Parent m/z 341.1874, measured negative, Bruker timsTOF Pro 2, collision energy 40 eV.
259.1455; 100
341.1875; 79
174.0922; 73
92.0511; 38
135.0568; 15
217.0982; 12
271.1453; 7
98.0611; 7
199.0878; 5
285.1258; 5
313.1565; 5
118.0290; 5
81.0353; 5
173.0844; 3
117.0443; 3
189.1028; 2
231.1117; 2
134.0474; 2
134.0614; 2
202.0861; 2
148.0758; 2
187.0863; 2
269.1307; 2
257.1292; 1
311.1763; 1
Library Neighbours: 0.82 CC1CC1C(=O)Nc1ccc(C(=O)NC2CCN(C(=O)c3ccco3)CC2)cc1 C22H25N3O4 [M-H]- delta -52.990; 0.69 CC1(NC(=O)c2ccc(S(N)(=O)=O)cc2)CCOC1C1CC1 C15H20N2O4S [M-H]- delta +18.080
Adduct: [M-H]-
Neutral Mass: 342.1943
Formula: C20H26N2O3
Fragments: 271.1453 C16H19N2O2-, 259.1455 C15H19N2O2-, 217.0982 C12H13N2O2-, 199.0878 C12H11N2O-, 174.0922 C11H12NO-, 135.0568 C7H7N2O-, 98.0611 C5H8NO-, 92.0511 C6H6N-
Rdbe: 9
Smiles: CC1CC1C(=O)Nc1cccc(C(=O)NC2(C)CCOC2C2CC2)c1
